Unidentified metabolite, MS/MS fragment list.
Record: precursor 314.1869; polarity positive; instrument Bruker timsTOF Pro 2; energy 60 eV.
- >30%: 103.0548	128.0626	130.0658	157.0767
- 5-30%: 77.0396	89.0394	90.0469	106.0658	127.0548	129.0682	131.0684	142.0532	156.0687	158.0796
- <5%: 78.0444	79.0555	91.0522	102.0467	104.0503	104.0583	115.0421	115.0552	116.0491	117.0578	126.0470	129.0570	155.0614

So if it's [M+H]+, the molecule itself is 314.1869 - 1.0073 = 313.1796 Da.
The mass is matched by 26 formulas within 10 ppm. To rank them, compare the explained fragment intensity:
C18H23N3O2 +1.9 ppm, 93%
C11H20FN9O +6.8 ppm, 68%
C13H21F2N7 -9.7 ppm, 65%
Of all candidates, C18H23N3O2 explains the product ions best (+1.9 ppm, RDBE 9).
Fragment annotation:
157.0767 C10H9N2+, loss of C8H15NO2
130.0658 C9H8N+, loss of C9H16N2O2
128.0626 C10H8+, loss of C8H16N3O2
127.0548 C10H7+, loss of C8H17N3O2
103.0548 C8H7+, loss of C10H17N3O2
90.0469 C7H6+, loss of C11H18N3O2
77.0396 C6H5+, loss of C12H19N3O2; phenyl
Substructures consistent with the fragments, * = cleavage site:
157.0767 *Cc1ccc(-n2cccn2)cc1
90.0469 *Cc1ccc(*)cc1
77.0396 *c1ccc(*)cc1
Our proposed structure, c1cnn(-c2ccc(CN3CCOC4(CCCOC4)C3)cc2)c1, matches the formula C18H23N3O2.
